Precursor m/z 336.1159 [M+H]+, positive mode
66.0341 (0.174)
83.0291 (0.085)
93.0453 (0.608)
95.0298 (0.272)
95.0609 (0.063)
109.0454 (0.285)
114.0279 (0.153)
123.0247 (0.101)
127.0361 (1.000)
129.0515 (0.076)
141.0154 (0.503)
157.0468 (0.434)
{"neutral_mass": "335.1081", "formula": "C16H15F2N3O3", "fragments": "157.0468 C8H7F2O+; 141.0154 C7H3F2O+; 129.0515 C7H7F2+; 127.0361 C7H5F2+; 95.0609 C5H7N2+", "rdbe": "10", "smiles": "O=C(c1cnc(C)cn1)N(C)C(C(=O)OC)c1cc(F)ccc1F", "name": "methyl 2-(2,5-difluorophenyl)-2-[N-methyl-1-(5-methylpyrazin-2-yl)formamido]acetate", "instrument": "Bruker timsTOF Pro 2", "collision_energy": "60 eV", "ccs": "166.6"}
